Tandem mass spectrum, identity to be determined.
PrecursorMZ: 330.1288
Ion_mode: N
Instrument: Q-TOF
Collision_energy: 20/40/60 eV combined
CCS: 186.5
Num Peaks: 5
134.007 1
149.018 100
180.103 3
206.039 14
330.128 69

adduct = [M-H]-
formula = C17H21N3O2S
smiles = c12ccccc1nc(NC(=O)CNC(=O)CC1CCCCC1)s2
